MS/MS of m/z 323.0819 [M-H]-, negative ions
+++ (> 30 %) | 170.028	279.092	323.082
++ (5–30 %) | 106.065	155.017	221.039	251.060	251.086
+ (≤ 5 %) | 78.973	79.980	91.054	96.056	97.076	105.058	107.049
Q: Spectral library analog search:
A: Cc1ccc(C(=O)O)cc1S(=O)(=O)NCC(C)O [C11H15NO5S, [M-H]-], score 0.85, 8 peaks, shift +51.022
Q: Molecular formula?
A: C13H16N4O4S
Q: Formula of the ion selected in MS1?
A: C13H15N4O4S-
Q: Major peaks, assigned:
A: 279.092 C12H15N4O2S-; 251.060 C10H11N4O2S-; 170.028 C7H8NO2S-; 155.017 C7H7O2S-; 96.056 C4H6N3-
Q: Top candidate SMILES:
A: CCn1cc(CNS(=O)(=O)c2cc(C)cc(C(=O)O)c2)nn1
Q: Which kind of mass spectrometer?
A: Bruker timsTOF Pro 2
Q: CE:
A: stepped 20/40/60 eV
Q: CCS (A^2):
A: 180.6
